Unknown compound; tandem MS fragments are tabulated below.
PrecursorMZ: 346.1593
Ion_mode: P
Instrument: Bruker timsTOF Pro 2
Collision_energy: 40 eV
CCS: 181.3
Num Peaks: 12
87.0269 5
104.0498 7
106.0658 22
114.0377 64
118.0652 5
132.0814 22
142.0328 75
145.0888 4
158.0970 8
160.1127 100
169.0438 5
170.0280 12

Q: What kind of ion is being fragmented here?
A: [M+H]+
Q: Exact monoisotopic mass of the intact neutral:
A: 345.1511
Q: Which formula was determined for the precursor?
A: C18H24N3O2S+
Q: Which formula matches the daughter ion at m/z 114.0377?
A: C5H8NS+
Q: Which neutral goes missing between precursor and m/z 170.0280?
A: C11H16N2
Q: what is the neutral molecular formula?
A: C18H23N3O2S
Q: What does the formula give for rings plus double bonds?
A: 9
Q: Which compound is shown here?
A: 2-(4,5-dimethyl-2-oxo-2,3-dihydro-1,3-thiazol-3-yl)-N-(1-phenylpiperidin-4-yl)acetamide
Q: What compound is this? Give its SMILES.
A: Cc1sc(=O)n(CC(=O)NC2CCN(c3ccccc3)CC2)c1C
